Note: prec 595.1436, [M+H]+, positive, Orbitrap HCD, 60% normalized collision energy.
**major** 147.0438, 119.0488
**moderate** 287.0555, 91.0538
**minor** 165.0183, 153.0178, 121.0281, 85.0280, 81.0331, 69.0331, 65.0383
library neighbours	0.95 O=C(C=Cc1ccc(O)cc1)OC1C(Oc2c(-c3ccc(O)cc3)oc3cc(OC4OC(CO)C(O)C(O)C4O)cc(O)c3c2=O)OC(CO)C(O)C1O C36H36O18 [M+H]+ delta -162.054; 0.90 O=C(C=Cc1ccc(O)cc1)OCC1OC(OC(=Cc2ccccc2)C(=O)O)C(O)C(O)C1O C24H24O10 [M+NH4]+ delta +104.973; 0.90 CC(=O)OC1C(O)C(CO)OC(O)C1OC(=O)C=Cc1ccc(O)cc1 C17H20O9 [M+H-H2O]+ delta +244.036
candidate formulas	C20H31F4N4O6PS2 (+0.8 ppm), C30H26O13 (-1.7 ppm), C24H31Cl2F3N6S2 (-3.0 ppm), C17H32Cl2N8O9S (-4.5 ppm); 475 CHNOPSFCl formulas within 5 ppm
formula	C30H26O13
diagnostic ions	147.0438 = coumaroyl acylium, 91.0538 = benzyl/tropylium
np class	Shikimates and Phenylpropanoids; Flavonoids
groups	ester, phenol, alcohol, glycoside, benzene ring
name	Tiliroside
smiles	O=C(C=Cc1ccc(O)cc1)OCC1OC(Oc2c(-c3ccc(O)cc3)oc3cc(O)cc(O)c3c2=O)C(O)C(O)C1O
reported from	Quercus ilex, Phlomoides spectabilis and others
